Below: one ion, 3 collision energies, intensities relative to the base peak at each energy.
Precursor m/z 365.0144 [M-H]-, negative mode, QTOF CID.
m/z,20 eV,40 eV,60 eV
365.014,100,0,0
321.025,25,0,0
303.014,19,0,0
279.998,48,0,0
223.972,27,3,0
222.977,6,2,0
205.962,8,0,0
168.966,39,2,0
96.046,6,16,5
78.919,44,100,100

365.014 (C15H14BrN2O4-) is most intense at low collision energy but is overtaken by 78.919 (Br-) at high collision energy.
- For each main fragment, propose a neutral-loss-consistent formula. 321.025 C14H14BrN2O2-, 303.014 C14H12BrN2O-, 223.972 C9H7BrNO-, 168.966 C7H6Br-, 96.046 C5H6NO-, 78.919 Br-
- Molecular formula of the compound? C15H15BrN2O4
- Canonical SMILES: Cc1nc(C)c(C(=O)N(CC(=O)O)Cc2cccc(Br)c2)o1
